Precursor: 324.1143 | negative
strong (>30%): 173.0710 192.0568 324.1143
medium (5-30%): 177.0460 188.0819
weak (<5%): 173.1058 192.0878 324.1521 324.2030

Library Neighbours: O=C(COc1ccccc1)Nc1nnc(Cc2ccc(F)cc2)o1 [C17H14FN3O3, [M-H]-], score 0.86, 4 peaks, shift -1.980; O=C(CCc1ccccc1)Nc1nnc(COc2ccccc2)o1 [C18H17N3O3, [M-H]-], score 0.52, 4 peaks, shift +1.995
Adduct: [M-H]-
Neutral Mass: 325.1227
Candidate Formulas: C15H20ClF4N (-1.4 ppm), C8H14F3N9O2 (-2.1 ppm), C18H16FN3O2 (-3.3 ppm), C9H18F2N7O2P (-3.7 ppm); 25 CHNOPSFCl formulas within 5 ppm
Formula: C18H16FN3O2
Smiles: O=C(Cc1ccc(C)cc1)Nc1nnc(Cc2ccc(F)cc2)o1
Instrument: Orbitrap ID-X
Collision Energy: NCE 20
